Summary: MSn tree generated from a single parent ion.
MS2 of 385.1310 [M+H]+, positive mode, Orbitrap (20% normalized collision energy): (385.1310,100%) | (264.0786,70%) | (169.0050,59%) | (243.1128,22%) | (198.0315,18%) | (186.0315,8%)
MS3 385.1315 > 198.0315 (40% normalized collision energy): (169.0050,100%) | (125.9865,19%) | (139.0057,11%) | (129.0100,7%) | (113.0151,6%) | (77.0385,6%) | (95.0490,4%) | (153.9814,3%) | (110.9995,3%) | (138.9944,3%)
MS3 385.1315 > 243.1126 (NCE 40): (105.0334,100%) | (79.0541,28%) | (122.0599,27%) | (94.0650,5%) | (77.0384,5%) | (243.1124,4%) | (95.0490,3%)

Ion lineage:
C21H22ClN2O3+ -(C12H13NO)-> C9H9ClNO2+
C21H22ClN2O3+ -(C7H7ClO)-> C14H15N2O2+
Formula: C21H21ClN2O3
Smiles: COc1cc(Cl)ccc1C(=O)N1CC2CC(NC(=O)c3ccccc3)C1C2
